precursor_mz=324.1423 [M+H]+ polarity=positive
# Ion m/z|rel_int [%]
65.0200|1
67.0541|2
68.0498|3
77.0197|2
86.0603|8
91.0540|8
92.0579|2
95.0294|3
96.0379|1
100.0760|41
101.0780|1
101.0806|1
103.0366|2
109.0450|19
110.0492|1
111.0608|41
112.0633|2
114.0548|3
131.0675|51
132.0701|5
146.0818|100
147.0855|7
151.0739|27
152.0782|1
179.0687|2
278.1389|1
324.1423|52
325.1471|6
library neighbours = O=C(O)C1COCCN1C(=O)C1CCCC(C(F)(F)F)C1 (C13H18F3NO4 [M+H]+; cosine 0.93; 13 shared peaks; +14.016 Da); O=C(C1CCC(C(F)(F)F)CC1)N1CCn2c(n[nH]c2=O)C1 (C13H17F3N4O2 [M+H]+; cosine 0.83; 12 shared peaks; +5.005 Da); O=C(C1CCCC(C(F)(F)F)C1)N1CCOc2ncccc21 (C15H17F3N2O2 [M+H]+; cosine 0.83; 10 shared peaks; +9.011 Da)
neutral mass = 323.1344
formula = C14H20F3NO4
smiles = COC1(C(=O)O)CCN(C(=O)C2CCCC(C(F)(F)F)C2)C1
name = 3-methoxy-1-[3-(trifluoromethyl)cyclohexanecarbonyl]pyrrolidine-3-carboxylic acid
instrument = Bruker timsTOF Pro 2
collision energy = 20/40/60 eV combined
ccs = 173.2
